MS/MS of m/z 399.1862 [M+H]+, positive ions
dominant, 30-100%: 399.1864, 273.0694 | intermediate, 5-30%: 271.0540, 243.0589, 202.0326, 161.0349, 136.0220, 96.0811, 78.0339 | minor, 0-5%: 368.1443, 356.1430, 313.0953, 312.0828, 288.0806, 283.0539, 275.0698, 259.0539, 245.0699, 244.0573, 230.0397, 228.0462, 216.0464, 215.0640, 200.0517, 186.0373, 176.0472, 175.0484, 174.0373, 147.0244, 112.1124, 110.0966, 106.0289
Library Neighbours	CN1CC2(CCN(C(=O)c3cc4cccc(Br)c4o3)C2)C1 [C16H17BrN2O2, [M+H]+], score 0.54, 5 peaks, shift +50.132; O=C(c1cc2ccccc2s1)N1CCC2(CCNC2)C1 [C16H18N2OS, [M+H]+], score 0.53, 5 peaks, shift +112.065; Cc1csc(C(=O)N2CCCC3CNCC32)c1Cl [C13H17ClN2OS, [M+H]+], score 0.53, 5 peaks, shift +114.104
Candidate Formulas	C14H26N10S2 (+1.5 ppm), C16H29F2N2O5P (+1.8 ppm), C21H26N4O2S (+3.2 ppm), C14H31N4O5PS (+9.2 ppm); 106 CHNOPSFCl formulas within 10 ppm
Formula	C21H26N4O2S
Fragments	273.0694 C14H13N2O2S+; 271.0540 C14H11N2O2S+; 161.0349 C8H5N2O2+
Groups	amide; secondary amine; pyridine; piperidine; thiophene
Smiles	CNCC1CCCN(C(=O)c2cc(-c3cc(C)sc3C)nc3onc(C)c23)C1
Instrument	Bruker timsTOF Pro 2
Collision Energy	20/40/60 eV combined
Ccs	205.1
